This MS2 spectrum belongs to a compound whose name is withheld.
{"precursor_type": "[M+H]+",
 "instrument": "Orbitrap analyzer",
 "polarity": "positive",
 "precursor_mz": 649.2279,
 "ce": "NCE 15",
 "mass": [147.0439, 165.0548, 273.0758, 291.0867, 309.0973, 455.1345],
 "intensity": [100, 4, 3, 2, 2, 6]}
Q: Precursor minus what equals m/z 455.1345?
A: C11H14O3
Q: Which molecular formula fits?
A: C35H36O12
Q: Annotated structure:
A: CC1CC(OC2OC(COC(=O)C=Cc3ccc(O)cc3)C(OC(=O)C=Cc3ccc(O)cc3)C(O)C2O)Cc2cc(O)cc(O)c21
Q: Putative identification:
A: feroxin B
